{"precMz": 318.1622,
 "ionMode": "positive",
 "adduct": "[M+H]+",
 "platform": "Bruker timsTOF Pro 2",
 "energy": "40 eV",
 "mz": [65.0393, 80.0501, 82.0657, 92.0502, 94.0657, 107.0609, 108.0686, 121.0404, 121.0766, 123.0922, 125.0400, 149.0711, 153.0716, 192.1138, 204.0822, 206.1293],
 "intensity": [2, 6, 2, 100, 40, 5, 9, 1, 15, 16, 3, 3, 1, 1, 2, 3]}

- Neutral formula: C17H20FN3O2
- Enter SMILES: CC(COc1ccc(F)cc1)NC(=O)N(C)Cc1cccnc1
